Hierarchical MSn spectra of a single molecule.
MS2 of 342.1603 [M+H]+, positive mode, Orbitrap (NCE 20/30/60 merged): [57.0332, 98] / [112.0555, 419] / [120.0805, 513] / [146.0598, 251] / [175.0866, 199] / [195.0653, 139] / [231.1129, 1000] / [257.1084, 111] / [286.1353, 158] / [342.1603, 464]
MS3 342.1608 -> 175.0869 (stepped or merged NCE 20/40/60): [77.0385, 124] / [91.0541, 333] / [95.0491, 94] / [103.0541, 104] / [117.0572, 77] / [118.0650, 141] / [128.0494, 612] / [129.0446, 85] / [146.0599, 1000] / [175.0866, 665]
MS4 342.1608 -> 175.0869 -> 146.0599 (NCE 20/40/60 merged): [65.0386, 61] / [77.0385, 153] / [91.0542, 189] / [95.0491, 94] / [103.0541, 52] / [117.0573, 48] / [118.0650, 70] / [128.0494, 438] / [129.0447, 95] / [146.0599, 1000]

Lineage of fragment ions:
C19H21FN3O2+ -(C9H10FNO)-> C10H11N2O+ -(CH3N)-> C9H8NO+
formula: C19H20FN3O2
smiles: CCC(=O)N1CCc2ccc(NC(=O)Nc3ccccc3F)cc2C1
